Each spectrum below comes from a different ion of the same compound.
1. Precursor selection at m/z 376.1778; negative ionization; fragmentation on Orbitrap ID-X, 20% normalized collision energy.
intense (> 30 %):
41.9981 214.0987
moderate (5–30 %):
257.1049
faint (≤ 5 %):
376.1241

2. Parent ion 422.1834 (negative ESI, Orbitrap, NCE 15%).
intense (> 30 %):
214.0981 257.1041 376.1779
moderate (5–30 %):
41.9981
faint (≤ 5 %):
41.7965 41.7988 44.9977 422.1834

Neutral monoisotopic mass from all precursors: 377.1851 from 376.1778 as [M-H]-, 377.1852 from 422.1834 as [M+HCOO]-.
Which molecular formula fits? C21H23N5O2. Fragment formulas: from the [M-H]- precursor, 257.1049 C13H13N4O2-; 214.0987 C12H12N3O-; 41.9981 CNO-. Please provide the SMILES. c12[nH]nc(-c3cccc(NC(=O)NCCc4ccncc4C)c3)c1COCC2.
